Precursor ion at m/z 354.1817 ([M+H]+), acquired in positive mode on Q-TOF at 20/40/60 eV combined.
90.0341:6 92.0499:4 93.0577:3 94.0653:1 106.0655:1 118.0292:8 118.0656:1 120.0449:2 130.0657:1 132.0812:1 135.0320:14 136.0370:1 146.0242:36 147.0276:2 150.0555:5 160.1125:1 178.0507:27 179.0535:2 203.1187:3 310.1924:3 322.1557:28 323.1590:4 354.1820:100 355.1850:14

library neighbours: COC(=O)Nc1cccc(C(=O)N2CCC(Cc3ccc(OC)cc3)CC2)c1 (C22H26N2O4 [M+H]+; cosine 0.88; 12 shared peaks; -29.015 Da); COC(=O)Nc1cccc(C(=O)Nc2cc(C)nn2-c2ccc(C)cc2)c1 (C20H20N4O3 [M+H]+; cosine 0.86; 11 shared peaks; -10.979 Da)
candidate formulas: C20H23N3O3 (+1.4 ppm), C15H23F4N3O2 (+5.1 ppm), C15H29F2N3S2 (-7.6 ppm), C17H33Cl2NS (+9.5 ppm); 46 CHNOPSFCl formulas within 10 ppm
formula: C20H23N3O3
fragments: 322.1557 C19H20N3O2+; 178.0507 C9H8NO3+; 146.0242 C8H4NO2+
rdbe: 11
smiles: COC(=O)Nc1cccc(C(=O)N2CCC(Cc3cccnc3)CC2)c1
name: methyl N-(3-{4-[(pyridin-3-yl)methyl]piperidine-1-carbonyl}phenyl)carbamate
